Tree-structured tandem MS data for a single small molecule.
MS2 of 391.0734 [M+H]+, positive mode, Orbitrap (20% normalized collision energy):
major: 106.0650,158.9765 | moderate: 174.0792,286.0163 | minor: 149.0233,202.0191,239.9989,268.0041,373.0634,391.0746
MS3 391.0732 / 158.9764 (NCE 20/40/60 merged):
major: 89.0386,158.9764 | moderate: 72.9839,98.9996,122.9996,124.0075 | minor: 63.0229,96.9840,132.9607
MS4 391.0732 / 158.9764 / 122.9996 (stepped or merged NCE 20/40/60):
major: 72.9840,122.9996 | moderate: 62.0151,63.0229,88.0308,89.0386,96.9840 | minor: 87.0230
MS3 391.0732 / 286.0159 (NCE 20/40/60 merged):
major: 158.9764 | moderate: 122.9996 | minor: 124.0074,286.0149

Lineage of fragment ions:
C18H17Cl2N4O2+, minus C11H12N4O2 gives C7H5Cl2+, minus ClH gives C7H4Cl+
Formula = C18H16Cl2N4O2
Smiles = Cc1c(C(=O)Nc2ccc(CO)cc2)nnn1Cc1ccc(Cl)c(Cl)c1
Name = SCD inhibitor 1
